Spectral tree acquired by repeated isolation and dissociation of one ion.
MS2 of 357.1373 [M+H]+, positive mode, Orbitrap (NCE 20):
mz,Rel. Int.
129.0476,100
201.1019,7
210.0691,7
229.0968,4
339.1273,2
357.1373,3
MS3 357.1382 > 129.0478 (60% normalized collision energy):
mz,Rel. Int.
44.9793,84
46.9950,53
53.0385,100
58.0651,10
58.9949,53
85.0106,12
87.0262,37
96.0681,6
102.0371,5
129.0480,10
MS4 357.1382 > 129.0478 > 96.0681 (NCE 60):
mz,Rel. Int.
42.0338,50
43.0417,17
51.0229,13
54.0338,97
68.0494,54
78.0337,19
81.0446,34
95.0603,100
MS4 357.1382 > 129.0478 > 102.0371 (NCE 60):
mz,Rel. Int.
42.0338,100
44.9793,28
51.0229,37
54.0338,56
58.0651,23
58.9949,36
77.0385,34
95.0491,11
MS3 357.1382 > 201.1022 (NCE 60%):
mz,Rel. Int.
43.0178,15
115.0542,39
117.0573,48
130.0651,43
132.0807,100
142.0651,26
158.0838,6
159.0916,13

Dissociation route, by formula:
C18H21N4O2S+ -(C13H12N2O2)-> C5H9N2S+ -(HS)-> C5H8N2+
C18H21N4O2S+ -(C13H12N2O2)-> C5H9N2S+ -(CHN)-> C4H8NS+
C18H21N4O2S+ -(C6H8N2OS)-> C12H13N2O+
Q: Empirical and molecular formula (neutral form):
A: C18H20N4O2S
Q: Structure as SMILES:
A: CC(=O)NC(Cc1c[nH]c2ccccc12)C(=O)Nc1nc(C)c(C)s1
